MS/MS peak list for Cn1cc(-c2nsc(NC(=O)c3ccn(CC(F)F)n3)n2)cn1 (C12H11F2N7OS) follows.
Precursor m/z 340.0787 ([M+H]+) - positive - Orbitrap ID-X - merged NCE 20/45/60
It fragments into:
159.036	29	C6H5F2N2O+
163.014	14
165.029	6
177.047	100
181.024	8
190.025	18
233.031	21
340.078	61	C12H12F2N7OS+
